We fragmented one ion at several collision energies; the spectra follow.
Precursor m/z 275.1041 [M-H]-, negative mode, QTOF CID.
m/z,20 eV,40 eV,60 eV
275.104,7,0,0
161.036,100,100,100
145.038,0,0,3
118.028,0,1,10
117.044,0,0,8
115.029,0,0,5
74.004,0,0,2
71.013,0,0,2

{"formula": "C14H16N2O4", "smiles": "O=c1c2ccccc2[nH]c(=O)n1CCC(=O)OC(C)C"}
